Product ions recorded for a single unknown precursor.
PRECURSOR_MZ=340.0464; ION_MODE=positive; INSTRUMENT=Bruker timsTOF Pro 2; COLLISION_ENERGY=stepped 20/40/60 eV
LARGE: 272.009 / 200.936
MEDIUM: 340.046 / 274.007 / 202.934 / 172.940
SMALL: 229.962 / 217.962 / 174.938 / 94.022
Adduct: [M+H]+
Determine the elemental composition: C14H15BrFN3O
Inferred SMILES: CC(CNC(=O)c1cc(F)ccc1Br)Cn1ccnc1
